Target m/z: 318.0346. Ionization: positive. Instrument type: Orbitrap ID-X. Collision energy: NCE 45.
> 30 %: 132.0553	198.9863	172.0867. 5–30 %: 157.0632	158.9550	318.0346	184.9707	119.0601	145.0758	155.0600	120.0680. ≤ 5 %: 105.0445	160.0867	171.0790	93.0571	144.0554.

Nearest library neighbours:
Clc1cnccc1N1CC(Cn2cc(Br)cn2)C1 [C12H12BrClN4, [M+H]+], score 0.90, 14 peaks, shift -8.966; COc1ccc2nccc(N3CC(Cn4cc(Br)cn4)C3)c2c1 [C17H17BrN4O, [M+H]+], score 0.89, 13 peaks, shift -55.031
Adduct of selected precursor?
[M+H]+
Neutral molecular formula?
C13H12BrN5
Formula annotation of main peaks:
198.9863 C7H8BrN2+, 172.0867 C10H10N3+, 132.0553 C7H6N3+
Top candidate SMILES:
N#Cc1cc(N2CC(Cn3cc(Br)cn3)C2)ccn1
Compound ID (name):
4-{3-[(4-bromo-1H-pyrazol-1-yl)methyl]azetidin-1-yl}pyridine-2-carbonitrile
